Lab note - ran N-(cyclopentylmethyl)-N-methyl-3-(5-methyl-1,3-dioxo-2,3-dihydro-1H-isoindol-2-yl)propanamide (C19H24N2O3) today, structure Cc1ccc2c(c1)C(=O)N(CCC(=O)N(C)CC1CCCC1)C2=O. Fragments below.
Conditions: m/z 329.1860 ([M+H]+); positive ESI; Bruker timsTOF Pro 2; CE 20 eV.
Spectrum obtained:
114.1287 19 C7H16N+
174.0563 43 C10H8NO2+
216.0665 100 C12H10NO3+
329.1869 78 C19H25N2O3+
CCS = 183.9
